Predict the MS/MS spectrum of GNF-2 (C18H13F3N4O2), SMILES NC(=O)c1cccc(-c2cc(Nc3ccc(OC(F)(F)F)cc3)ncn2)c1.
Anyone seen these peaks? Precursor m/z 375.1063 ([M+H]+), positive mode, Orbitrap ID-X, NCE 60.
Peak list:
44.0131 Th / 10 [CH2NO+], 104.0492 Th / 11 [C7H6N+], 123.0350 Th / 9,
146.0598 Th / 9, 147.0551 Th / 27, 175.0364 Th / 10,
202.0473 Th / 23, 203.0427 Th / 10, 244.0871 Th / 11 [C16H10N3+],
288.0632 Th / 63, 289.1086 Th / 17 [C17H13N4O+], 305.0904 Th / 15,
330.0847 Th / 51 [C17H11F3N3O+], 331.0688 Th / 100, 332.1003 Th / 43 [C17H13F3N3O+],
375.1059 Th / 19 [C18H14F3N4O2+]
